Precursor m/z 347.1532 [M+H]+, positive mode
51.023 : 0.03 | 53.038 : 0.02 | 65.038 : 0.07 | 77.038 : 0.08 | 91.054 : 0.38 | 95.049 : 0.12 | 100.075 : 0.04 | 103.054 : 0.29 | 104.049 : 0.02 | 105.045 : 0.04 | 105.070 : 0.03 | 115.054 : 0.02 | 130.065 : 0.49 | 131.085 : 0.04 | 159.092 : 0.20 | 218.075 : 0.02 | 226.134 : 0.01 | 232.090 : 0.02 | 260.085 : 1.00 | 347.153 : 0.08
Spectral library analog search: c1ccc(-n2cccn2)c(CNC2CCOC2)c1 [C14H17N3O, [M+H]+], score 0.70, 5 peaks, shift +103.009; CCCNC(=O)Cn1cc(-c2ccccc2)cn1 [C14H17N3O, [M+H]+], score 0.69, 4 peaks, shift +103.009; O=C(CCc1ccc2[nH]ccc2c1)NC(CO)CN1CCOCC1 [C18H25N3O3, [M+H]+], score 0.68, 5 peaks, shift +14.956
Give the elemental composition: C17H22N4O2S
Give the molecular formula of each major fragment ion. 260.085 C13H14N3OS+, 103.054 C8H7+, 91.054 C7H7+
Any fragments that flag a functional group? 100.075 = methylene-morpholinium, 91.054 = benzyl/tropylium, 77.038 = phenyl
What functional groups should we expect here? amide; thioether; benzene ring; morpholine
SMILES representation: Cn1c(CCc2ccccc2)nnc1SCC(=O)N1CCOCC1
Instrument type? Orbitrap ID-X, MSn scans merged into one pseudo-MS2
CE: merged NCE 20/30/40/60
